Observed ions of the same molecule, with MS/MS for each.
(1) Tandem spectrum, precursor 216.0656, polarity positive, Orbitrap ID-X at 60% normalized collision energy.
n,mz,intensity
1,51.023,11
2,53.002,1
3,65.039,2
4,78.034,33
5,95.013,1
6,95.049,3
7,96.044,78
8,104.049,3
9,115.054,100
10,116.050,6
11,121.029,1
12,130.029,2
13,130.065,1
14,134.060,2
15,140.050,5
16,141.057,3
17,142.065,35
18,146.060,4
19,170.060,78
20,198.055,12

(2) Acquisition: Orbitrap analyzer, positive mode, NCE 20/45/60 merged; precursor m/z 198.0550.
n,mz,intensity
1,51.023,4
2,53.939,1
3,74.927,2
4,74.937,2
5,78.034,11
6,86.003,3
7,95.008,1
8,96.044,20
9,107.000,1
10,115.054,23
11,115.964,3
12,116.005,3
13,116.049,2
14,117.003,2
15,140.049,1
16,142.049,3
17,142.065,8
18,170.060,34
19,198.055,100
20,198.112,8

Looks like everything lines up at 215.0583 from 216.0656 as [M+H]+; 215.0583 from 198.0550 as [M+H-H2O]+ neutral.
1. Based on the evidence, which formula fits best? C12H9NO3
2. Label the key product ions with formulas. from the [M+H-H2O]+ precursor, 170.060 C11H8NO+; 142.065 C10H8N+; 96.044 C5H6NO+; 78.034 C5H4N+
3. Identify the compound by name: 2-(pyridin-2-yloxy)benzoic acid
4. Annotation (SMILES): O=C(O)c1ccccc1Oc1ccccn1
